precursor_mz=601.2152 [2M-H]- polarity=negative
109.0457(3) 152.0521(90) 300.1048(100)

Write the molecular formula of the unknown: C17H16FNO3. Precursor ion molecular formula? C34H31F2N2O6-. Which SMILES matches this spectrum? O=C(Cc1ccc(F)cc1)NCC(C(=O)O)c1ccccc1. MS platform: Bruker timsTOF Pro 2. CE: stepped 20/40/60 eV. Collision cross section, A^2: 240.7.
